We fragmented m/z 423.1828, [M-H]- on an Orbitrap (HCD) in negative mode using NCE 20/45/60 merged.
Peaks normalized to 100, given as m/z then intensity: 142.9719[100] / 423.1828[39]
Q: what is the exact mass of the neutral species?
424.1899
Q: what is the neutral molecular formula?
C26H24N4O2
Q: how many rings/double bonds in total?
17
